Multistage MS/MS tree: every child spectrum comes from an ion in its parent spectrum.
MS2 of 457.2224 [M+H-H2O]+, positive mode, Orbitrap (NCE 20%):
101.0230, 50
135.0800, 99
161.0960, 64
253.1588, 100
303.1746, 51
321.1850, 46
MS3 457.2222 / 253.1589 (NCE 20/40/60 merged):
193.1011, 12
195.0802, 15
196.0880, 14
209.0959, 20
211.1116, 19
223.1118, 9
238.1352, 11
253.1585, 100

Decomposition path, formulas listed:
C26H33O7+, minus C8H12O6 gives C18H21O+
Formula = C26H34O8
Class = Lipids and lipid-like molecules > Steroids and steroid derivatives > Pregnane steroids
Smiles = C1=CC(=O)C=C2C(C)CC3C(C(O)CC4(C)C3CCC4(O)C(=O)COC(=O)CCC(=O)O)C12C
Name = Methylprednisolone hemisuccinate
